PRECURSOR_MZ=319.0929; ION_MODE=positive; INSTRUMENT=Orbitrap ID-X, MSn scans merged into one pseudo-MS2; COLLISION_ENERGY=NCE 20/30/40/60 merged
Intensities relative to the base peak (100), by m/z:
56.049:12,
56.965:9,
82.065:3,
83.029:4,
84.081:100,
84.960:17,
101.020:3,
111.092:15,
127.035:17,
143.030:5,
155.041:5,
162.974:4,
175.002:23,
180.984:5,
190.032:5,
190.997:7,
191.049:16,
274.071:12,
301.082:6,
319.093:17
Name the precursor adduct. [M+H]+. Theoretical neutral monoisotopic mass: 318.0850. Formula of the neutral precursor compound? C13H16F2N2O3S. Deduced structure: N1CCCCC(NS(=O)(=O)c2cc(F)c(C)cc2F)C1=O.
